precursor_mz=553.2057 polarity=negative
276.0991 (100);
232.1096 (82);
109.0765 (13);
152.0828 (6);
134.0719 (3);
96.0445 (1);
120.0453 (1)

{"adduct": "[2M-H]-", "formula": "C13H15N3O4", "fragments": "276.0991 C13H14N3O4-; 232.1096 C12H14N3O2-; 152.0828 C7H10N3O-; 109.0765 C6H9N2-", "smiles": "c1(C(=O)O)ccc(CNC(=O)c2cc(C(C)C)[nH]n2)o1", "instrument": "Bruker timsTOF Pro 2", "collision_energy": "20/40/60 eV combined", "ccs": "232.0"}
